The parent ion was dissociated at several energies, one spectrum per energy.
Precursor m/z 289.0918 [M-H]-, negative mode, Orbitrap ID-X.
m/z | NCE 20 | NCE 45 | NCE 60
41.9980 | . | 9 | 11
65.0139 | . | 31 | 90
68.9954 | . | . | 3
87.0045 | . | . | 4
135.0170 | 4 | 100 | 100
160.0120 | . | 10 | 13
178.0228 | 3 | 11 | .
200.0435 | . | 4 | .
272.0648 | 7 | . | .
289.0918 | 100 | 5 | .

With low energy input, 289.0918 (C11H12F3N4O2-) is the prominent product ion; with high energy input, 135.0170 (C4H2F3N2-) is.
Fragments: 178.0228 C5H3F3N3O-, 160.0120 C5HF3N3-, 135.0170 C4H2F3N2-, 65.0139 C3HN2-, 41.9980 CNO-
Formula: C11H13F3N4O2
Name: 1-[3-(trifluoromethyl)-1H-pyrazole-5-carbonyl]piperidine-3-carboxamide
Smiles: NC(=O)C1CCCN(C(=O)c2cc(C(F)(F)F)[nH]n2)C1
